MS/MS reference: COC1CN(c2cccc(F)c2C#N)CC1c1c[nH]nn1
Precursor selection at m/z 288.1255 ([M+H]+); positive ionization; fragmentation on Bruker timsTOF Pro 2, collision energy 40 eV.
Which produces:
abundant: [80.049 [C5H6N+]; 93.057; 184.056; 185.062; 186.062; 187.068 [C11H8FN2+]; 199.067 [C12H8FN2+]; 200.074 [C12H9FN2+]; 201.081; 210.059; 211.067]
less abundant: [92.050; 141.045; 147.035 [C8H4FN2+]; 148.056 [C9H7FN+]; 149.052 [C8H6FN2+]; 154.066; 174.072 [C11H9FN+]; 181.076 [C12H9N2+]; 226.078]
Ion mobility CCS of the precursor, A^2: 161.1
